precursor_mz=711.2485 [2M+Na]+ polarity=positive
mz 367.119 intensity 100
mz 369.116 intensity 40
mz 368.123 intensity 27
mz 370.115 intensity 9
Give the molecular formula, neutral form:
C19H21ClN2O2
What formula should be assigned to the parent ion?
C38H42Cl2N4NaO4+
MS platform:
Bruker timsTOF Pro 2
Energy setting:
40 eV
CCS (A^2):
248.6
